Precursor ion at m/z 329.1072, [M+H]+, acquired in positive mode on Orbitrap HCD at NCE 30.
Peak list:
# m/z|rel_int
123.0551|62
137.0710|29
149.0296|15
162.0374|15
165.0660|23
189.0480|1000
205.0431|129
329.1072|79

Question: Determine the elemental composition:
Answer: C16H16N4O2S
Question: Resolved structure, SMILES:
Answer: N1(c2nc3ccccc3s2)CC(OC(=O)c2ccnn2CC)C1
